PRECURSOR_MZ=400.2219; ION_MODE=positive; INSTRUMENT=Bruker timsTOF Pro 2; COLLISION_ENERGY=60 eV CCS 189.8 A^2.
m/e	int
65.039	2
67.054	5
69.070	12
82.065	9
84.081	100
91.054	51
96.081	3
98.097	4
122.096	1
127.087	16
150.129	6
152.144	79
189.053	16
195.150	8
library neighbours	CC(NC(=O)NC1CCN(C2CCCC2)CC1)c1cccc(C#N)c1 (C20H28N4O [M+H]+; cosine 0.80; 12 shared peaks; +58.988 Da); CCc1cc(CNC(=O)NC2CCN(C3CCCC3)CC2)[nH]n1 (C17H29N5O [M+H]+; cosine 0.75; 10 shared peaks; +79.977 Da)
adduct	[M+H]+
formula	C20H28F3N3O2
fragments	152.144 C10H18N+, 91.054 C7H7+, 84.081 C5H10N+
diagnostic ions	91.054 = benzyl/tropylium, 84.081 = tetrahydropyridinium (piperidine type)
rdbe	7
smiles	O=C(NCc1ccccc1OCC(F)(F)F)NC1CCN(C2CCCC2)CC1
